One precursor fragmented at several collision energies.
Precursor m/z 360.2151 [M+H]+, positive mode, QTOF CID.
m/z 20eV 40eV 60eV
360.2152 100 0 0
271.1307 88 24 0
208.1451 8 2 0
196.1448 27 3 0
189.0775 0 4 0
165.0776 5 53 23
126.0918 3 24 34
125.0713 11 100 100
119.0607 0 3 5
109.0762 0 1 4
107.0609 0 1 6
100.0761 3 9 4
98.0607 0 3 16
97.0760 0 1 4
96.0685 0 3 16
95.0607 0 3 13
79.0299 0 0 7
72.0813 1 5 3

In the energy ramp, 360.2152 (C17H26N7O2+) starts as the base peak and 125.0713 (C6H9N2O+) ends as it.
Annotate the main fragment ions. 271.1307 C13H15N6O+, 196.1448 C10H18N3O+, 165.0776 C7H9N4O+, 126.0918 C7H12NO+, 125.0713 C6H9N2O+, 98.0607 C5H8NO+, 96.0685 C5H8N2+, 95.0607 C5H7N2+. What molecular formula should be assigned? C17H25N7O2. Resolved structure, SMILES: CCN1CCOC(CNc2ccc(C(=O)NC)nn2)C1c1ccnn1C. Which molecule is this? 6-({[(2S,3S)-4-ethyl-3-(1-methyl-1H-pyrazol-5-yl)morpholin-2-yl]methyl}amino)-N-methylpyridazine-3-carboxamide.
